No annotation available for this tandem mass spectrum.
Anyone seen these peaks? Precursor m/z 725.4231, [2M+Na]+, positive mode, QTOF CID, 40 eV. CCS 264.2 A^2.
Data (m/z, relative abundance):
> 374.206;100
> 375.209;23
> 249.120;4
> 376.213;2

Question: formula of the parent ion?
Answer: C36H58N6NaO8+
Question: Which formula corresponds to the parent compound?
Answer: C18H29N3O4
Question: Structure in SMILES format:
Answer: O=C(NC1(C(=O)O)CCCCC1)C1CCCN(C(=O)N2CCCC2)C1
